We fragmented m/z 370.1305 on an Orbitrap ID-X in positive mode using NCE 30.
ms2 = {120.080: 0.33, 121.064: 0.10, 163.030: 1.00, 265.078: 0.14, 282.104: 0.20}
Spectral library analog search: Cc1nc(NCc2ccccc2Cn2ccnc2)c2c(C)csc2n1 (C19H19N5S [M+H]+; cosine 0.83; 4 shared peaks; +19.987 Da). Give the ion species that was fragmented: [M+H]+. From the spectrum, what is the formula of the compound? C18H16FN5O3. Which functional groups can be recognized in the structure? ester; amide; methoxy; benzene ring; aryl fluoride. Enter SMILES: COC(=O)C(Cc1ccccc1)NC(=O)c1cc(F)ccc1-n1cnnn1.
